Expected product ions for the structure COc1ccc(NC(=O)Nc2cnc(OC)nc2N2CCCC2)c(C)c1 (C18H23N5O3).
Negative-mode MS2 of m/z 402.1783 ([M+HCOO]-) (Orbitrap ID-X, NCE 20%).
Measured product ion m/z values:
minor, 0-5%: 44.998 / 178.085
intermediate, 5-30%: 136.076 / 356.171 / 121.052 [C5H5N4-]
dominant, 30-100%: 193.108
